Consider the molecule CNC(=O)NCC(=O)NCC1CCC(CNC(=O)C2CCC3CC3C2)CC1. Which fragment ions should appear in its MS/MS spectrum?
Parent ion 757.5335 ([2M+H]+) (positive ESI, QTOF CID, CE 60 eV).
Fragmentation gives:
95.0861 7
126.1282 8
143.1549 22
183.1499 6
200.1763 42
265.2281 21
322.2495 100
348.2293 5
CCS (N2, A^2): 271.9
